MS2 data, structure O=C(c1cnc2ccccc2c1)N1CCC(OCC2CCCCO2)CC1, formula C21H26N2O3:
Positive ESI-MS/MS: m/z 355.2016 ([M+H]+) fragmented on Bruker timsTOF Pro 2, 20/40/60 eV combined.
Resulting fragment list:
mz,intensity,formula
82.065,3,C5H8N+
101.039,4,
128.050,60,C9H6N+
130.065,12,C9H8N+
156.045,100,C10H6NO+
158.060,21,C10H8NO+
239.118,23,C15H15N2O+
355.202,65,C21H27N2O3+
Ion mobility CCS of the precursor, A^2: 185.3
